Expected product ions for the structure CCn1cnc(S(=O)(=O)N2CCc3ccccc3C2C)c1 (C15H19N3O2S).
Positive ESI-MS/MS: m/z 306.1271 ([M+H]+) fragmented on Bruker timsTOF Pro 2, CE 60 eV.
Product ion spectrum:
Abundant, >30%	91.055,115.055
Less abundant, 5-30%	95.061,103.055,104.062,105.070,116.062,117.061,128.063,129.070,131.081,132.082
Low abundance, <5%	77.039,127.055,146.097
CCS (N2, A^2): 167.6
